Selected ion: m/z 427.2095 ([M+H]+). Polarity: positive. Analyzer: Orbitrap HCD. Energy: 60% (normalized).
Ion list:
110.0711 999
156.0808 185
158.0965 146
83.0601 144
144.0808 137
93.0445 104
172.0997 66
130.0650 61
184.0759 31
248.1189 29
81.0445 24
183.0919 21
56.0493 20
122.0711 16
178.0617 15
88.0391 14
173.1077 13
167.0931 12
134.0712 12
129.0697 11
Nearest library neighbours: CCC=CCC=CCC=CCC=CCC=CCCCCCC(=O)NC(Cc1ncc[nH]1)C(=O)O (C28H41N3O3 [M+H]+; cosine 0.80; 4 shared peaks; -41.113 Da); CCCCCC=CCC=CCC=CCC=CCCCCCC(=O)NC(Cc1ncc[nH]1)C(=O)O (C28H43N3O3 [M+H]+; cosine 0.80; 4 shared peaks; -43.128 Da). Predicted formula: C21H26N6O4. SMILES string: Cc1[nH]c2ccccc2c1CC(NC(=O)C(N)Cc1cnc[nH]1)C(=O)NC(C)C(=O)O. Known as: His-[D-2-ME-Trp]-Ala.
